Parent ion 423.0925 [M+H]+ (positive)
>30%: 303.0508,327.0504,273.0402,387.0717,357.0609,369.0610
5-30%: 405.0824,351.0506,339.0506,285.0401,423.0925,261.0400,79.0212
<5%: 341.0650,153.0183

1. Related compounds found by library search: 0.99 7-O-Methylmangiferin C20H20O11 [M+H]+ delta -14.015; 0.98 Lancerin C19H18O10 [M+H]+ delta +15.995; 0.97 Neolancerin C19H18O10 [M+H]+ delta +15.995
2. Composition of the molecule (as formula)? C19H18O11
3. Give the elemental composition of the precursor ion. C19H19O11+
4. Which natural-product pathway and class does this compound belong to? Shikimates and Phenylpropanoids / Xanthones
5. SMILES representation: C(O)C1OC(c2c(O)cc3oc4cc(O)c(O)cc4c(=O)c3c2O)C(O)C(O)C1O
6. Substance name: Mangiferin
7. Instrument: Orbitrap ID-X
8. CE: NCE 20
